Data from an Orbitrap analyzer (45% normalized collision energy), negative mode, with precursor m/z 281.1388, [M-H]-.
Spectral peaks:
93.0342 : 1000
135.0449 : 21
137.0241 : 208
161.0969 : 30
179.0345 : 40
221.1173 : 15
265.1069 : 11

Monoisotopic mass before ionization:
282.1467
Elemental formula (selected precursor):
C15H21O5-
Formula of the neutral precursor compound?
C15H22O5
What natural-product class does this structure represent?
Terpenoids; Sesquiterpenoids; Bisabolane sesquiterpenoids
Proposed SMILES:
CC(C)(O)CCCC(C)(O)c1ccc(C(=O)O)cc1O
Give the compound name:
Hydroxysydonic acid
